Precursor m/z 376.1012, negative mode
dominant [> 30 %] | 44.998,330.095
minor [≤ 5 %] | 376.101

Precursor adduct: [M+HCOO]-
Formula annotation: C13H21N3O3S2
Assign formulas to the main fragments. 330.095 C13H20N3O3S2-
Propose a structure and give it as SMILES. Cc1csc(C(=O)NCCN2CCN(S(C)(=O)=O)CC2)c1
MS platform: Orbitrap ID-X
CE: NCE 15
